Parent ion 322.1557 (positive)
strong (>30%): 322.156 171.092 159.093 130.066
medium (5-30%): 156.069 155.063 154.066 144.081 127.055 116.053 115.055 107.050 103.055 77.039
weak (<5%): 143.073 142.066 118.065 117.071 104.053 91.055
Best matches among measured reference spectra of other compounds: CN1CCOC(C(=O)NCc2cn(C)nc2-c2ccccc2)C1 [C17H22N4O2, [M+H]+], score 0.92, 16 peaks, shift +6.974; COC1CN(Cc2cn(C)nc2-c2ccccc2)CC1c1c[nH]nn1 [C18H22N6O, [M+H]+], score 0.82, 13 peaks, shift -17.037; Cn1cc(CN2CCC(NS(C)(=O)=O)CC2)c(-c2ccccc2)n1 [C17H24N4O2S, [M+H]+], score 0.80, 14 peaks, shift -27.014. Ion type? [M+H]+. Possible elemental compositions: C19H19N3O2 (+2.2 ppm), C18H24ClNO2 (-3.5 ppm), C14H20ClN7 (+4.8 ppm); 34 CHNOPSFCl formulas within 10 ppm. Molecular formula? C19H19N3O2. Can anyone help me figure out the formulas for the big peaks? 171.092 C11H11N2+; 159.093 C10H11N2+; 156.069 C10H8N2+; 154.066 C11H8N+; 130.066 C9H8N+; 107.050 C7H7O+; 103.055 C8H7+; 77.039 C6H5+. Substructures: amide; phenol; benzene ring; pyrazole. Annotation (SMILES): Cn1cc(CNC(=O)Cc2cccc(O)c2)c(-c2ccccc2)n1. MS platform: Bruker timsTOF Pro 2. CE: stepped 20/40/60 eV. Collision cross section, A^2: 175.2.
